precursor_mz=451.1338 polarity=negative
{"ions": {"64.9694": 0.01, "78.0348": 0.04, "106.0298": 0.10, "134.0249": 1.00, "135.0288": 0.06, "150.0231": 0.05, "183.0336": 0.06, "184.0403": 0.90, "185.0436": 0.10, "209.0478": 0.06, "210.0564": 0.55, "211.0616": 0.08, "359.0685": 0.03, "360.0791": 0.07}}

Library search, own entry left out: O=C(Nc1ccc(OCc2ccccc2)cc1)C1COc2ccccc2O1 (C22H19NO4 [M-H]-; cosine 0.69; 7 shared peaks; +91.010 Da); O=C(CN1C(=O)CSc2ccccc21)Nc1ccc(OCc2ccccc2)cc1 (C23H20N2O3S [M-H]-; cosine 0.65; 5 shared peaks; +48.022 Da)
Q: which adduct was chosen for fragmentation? [M-H]-
Monoisotopic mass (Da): 452.1406
Which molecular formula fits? C24H24N2O5S
Q: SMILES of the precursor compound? O=C(Nc1ccc(OCc2ccccc2)cc1)c1cccc(S(=O)(=O)N2CCOCC2)c1
Name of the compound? N-[4-(benzyloxy)phenyl]-3-(morpholine-4-sulfonyl)benzamide
Instrument: Bruker timsTOF Pro 2
Collision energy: 60 eV
CCS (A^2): 222.1
